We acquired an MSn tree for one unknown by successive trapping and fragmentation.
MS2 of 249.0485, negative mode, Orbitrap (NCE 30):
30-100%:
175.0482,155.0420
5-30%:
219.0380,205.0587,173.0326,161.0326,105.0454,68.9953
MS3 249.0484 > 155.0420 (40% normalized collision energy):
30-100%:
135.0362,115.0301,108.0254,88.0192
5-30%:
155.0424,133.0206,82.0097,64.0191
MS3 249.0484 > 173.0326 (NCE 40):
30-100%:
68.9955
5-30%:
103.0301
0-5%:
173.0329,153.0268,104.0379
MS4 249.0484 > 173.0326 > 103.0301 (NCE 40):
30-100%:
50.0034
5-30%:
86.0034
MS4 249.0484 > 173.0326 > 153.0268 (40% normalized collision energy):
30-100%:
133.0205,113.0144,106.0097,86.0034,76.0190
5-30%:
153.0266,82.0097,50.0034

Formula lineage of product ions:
C9H8F3N2O3- -(C2H3FO3)-> C7H5F2N2-
C9H8F3N2O3- -(C2H4O3)-> C7H4F3N2- -(CHF3)-> C6H3N2-
C9H8F3N2O3- -(C2H4O3)-> C7H4F3N2- -(FH)-> C7H3F2N2-
What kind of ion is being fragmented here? [M-H]-. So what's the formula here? C9H9F3N2O3. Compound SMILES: O=C(O)Cn1nc(C(F)(F)F)c2c1CCOC2.
